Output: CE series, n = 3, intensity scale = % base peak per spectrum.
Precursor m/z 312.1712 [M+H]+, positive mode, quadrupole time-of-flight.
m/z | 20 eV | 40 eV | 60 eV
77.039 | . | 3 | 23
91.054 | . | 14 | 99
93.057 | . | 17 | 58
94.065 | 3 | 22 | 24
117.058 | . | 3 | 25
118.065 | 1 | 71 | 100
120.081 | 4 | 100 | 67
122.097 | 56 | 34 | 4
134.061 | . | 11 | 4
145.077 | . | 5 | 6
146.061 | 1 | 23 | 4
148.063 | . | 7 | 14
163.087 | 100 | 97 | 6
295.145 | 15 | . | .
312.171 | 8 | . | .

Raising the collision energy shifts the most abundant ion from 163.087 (C9H11N2O+) to 118.065 (C8H8N+).
Q: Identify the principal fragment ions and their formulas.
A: 295.145 C18H19N2O2+; 163.087 C9H11N2O+; 148.063 C8H8N2O+; 146.061 C9H8NO+; 134.061 C8H8NO+; 122.097 C8H12N+; 120.081 C8H10N+; 118.065 C8H8N+
Q: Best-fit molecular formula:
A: C18H21N3O2
Q: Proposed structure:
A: CCN(C(=O)CNc1cccc(C(N)=O)c1C)c1ccccc1
Q: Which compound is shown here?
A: 3-({[ethyl(phenyl)carbamoyl]methyl}amino)-2-methylbenzamide
